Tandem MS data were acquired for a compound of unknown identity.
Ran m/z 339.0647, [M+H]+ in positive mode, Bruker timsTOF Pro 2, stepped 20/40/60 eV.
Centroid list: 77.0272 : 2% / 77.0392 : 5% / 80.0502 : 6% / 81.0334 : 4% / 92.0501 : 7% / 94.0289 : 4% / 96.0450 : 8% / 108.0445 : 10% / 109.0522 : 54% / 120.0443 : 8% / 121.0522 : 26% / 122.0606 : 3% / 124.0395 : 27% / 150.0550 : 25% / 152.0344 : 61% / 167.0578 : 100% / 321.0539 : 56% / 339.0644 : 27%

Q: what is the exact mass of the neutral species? 338.0573
Report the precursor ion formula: C14H15N2O6S+
Which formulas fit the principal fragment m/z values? 321.0539 C14H13N2O5S+; 167.0578 C8H9NO3+; 152.0344 C7H6NO3+; 124.0395 C6H6NO2+; 109.0522 C6H7NO+
Q: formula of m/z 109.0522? C6H7NO+
Which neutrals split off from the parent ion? H2O (water) to 321.0539
Molecular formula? C14H14N2O6S
Count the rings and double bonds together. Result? 9
Groups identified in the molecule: carboxylic acid, methoxy, aniline nitrogen, sulfonamide, benzene ring, pyridine
Proposed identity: 4-methoxy-3-(6-methoxypyridine-3-sulfonamido)benzoic acid
Connectivity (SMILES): COc1ccc(S(=O)(=O)Nc2cc(C(=O)O)ccc2OC)cn1
